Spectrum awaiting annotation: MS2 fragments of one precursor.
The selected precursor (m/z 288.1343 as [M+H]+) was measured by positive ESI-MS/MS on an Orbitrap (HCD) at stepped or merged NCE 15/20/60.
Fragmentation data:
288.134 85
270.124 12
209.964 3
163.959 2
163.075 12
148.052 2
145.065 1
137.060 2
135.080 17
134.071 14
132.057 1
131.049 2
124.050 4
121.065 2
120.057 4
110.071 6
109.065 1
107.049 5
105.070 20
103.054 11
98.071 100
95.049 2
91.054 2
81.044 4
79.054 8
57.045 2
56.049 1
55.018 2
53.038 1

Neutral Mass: 287.1270
Precursor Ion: C15H18N3O3+
Fragments: 163.075 C10H11O2+, 135.080 C9H11O+, 134.071 C7H8N3+, 105.070 C8H9+, 98.071 C4H8N3+
Formula: C15H17N3O3
Rdbe: 9
Groups: amide, methoxy, benzene ring, pyrazole
Smiles: COc1ccc2c(c1)CC(C(=O)Nc1cc(C)[nH]n1)CO2
